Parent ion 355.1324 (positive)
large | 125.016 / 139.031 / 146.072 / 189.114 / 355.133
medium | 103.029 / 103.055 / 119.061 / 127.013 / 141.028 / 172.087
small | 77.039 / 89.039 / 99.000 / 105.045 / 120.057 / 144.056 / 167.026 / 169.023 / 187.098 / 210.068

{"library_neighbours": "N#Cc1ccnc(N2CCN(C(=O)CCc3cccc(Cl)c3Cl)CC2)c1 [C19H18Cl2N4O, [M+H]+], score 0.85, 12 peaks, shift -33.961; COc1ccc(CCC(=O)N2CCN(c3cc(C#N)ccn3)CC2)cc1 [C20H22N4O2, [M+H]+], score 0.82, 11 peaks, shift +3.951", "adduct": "[M+H]+", "formula": "C19H19ClN4O", "smiles": "N#Cc1ccnc(N2CCN(C(=O)CCc3ccc(Cl)cc3)CC2)c1", "instrument": "Bruker timsTOF Pro 2", "collision_energy": "stepped 20/40/60 eV", "ccs": "178.7"}
